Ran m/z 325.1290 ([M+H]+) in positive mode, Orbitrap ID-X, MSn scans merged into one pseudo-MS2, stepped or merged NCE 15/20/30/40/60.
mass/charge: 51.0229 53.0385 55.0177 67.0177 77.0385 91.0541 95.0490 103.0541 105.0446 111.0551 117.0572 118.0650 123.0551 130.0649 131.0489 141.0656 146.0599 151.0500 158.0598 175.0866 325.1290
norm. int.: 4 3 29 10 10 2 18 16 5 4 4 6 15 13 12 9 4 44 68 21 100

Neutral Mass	324.1222
Formula	C17H16N4O3
Precursor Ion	C17H17N4O3+
Fragments	175.0866 C10H11N2O+; 158.0598 C10H8NO+; 151.0500 C7H7N2O2+; 123.0551 C6H7N2O+; 55.0177 C3H3O+
Groups	amide; pyridine; furan; pyrimidine
Smiles	Cc1cc(=O)n(CC(=O)NCc2ccc(-c3ccoc3)nc2)cn1
